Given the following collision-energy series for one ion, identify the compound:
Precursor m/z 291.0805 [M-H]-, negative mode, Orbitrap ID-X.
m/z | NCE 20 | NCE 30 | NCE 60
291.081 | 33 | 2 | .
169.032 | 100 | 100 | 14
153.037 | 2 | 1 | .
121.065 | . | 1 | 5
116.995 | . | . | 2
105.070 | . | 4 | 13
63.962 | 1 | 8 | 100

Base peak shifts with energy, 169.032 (C8H9O2S-) first, then 63.962 (O2S-) at the top of the ramp.
FRAGMENTS: 169.032 C8H9O2S-; 105.070 C8H9-; 63.962 O2S-
FORMULA: C14H16N2O3S
SMILES: Cc1ccc(S(=O)(=O)Nc2nocc2C2CC2)cc1C
